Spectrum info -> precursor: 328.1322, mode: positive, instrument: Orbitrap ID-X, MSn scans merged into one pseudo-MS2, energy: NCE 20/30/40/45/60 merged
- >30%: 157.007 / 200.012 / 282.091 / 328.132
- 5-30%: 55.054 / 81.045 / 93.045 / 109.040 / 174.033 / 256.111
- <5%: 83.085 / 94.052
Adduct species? [M+H]+. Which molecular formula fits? C14H21N3O4S. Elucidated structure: CCOC(=O)NS(=O)(=O)c1cnccc1NC1CCCCC1. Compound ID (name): ethyl [4-(cyclohexylamino)-3-pyridinyl]sulfonylcarbamate.
